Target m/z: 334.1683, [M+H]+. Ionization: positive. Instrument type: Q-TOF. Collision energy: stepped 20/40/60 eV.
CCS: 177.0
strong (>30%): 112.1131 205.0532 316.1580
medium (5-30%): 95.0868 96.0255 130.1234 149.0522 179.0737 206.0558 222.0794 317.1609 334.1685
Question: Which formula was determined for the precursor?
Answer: C16H21FN5O2+
Question: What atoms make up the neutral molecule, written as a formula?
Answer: C16H20FN5O2
Question: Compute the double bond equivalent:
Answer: 9
Question: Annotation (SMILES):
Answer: CC(C)(O)C1CCCN1C(=O)Nc1ccn(-c2ncccc2F)n1
